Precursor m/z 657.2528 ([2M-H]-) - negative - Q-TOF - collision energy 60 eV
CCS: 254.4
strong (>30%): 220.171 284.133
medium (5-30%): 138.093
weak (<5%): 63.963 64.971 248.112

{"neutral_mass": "329.1297", "formula": "C15H23NO5S", "smiles": "O=C(O)C1(C(=O)NCC2CCS(=O)(=O)CC2)CC2(CCC2)C1"}
